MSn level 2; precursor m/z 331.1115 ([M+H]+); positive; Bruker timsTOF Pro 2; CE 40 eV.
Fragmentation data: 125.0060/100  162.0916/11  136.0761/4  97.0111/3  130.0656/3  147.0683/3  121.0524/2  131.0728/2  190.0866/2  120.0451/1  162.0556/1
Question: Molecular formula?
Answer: C17H18N2O3S
Question: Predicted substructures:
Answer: amide; lactam; methoxy; benzene ring; thiophene
Question: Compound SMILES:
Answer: COc1ccccc1N1CCC(NC(=O)c2cc(C)cs2)C1=O
